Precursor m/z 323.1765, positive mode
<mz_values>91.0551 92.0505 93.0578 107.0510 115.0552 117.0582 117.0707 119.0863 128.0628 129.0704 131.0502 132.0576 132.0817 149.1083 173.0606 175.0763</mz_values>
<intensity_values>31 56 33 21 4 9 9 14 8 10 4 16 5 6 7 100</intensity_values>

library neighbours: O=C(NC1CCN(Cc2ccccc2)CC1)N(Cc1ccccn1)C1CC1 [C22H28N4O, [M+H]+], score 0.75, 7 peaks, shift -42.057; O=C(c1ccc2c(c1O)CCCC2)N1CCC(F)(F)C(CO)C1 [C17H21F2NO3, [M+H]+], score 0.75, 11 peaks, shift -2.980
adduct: [M+H]+
candidate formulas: C20H22N2O2 (+3.4 ppm), C12H23F5N2O2 (+3.9 ppm), C17H23F5 (-8.6 ppm), C25H22 (-9.1 ppm), C10H26N8S2 (-9.2 ppm); 27 CHNOPSFCl formulas within 10 ppm
formula: C20H22N2O2
smiles: O=C(c1ccc2c(c1O)CCCC2)N(Cc1ccccn1)C1CC1
name: N-cyclopropyl-1-hydroxy-N-[(pyridin-2-yl)methyl]-5,6,7,8-tetrahydronaphthalene-2-carboxamide
instrument: Bruker timsTOF Pro 2
collision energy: 60 eV
ccs: 178.4
